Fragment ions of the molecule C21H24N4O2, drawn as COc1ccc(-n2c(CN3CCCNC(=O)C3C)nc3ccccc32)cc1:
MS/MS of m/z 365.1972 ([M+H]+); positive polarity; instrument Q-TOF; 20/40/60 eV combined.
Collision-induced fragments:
mass	Int.	ion
365.198	63	C21H25N4O2+
337.203	73	C20H25N4O+
280.145	23	C17H18N3O+
237.103	100	C15H13N2O+
225.103	34	C14H13N2O+
222.080	22	C14H10N2O+
206.085	82	C14H10N2+
113.108	28	C6H13N2+
